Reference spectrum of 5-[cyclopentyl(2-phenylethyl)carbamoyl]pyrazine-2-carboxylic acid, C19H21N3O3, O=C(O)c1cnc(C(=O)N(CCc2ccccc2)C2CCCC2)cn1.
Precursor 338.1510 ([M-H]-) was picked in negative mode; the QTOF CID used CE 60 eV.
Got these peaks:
{"msms": [[79.0309, 144, "C4H3N2-"], [93.0096, 142, "C4HN2O-"], [106.0179, 300, "C5H2N2O-"], [116.0509, 109, "C8H6N-"], [120.0201, 999, "C5H2N3O-"], [121.0277, 245], [122.0352, 164, "C5H4N3O-"], [167.0610, 225]]}
